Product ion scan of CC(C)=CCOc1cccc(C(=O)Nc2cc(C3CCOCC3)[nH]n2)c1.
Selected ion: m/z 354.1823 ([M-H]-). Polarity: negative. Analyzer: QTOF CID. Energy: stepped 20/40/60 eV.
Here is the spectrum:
- 30-100%: 286.1204 / 285.1124 / 284.1050 / 354.1831 / 192.0779
- 5-30%: 162.0671 / 199.0394 / 92.0270
CCS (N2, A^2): 200.3
